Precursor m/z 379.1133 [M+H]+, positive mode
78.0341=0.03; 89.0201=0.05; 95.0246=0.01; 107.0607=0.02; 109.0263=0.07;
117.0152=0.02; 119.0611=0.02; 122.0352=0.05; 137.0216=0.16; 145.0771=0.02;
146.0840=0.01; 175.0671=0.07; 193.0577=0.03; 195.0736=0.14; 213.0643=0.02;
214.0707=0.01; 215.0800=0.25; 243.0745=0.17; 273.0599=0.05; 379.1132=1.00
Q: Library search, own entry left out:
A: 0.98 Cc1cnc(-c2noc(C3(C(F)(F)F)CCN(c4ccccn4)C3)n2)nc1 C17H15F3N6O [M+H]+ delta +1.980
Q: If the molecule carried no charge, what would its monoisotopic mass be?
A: 378.1052
Q: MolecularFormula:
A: C16H13F3N6O2
Q: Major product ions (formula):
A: 273.0599 C10H8F3N4O2+; 215.0800 C10H10F3N2+; 175.0671 C10H8FN2+; 109.0263 C4H4F3+; 89.0201 C4H3F2+
Q: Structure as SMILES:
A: Oc1cc(-c2noc(C3(C(F)(F)F)CCN(c4ccccn4)C3)n2)ncn1
Q: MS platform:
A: Bruker timsTOF Pro 2
Q: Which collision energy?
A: stepped 20/40/60 eV
Q: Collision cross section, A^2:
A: 177.6
